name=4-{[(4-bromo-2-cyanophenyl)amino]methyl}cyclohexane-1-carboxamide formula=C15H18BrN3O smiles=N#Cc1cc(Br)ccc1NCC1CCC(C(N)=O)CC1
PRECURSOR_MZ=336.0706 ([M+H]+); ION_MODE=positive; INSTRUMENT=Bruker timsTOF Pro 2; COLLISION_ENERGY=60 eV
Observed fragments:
[67.0539, 28%]
[95.0858, 77%]
[103.0413, 45%]
[130.0525, 100%]
[181.9604, 34%]
[208.9718, 51%]
CCS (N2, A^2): 169.6
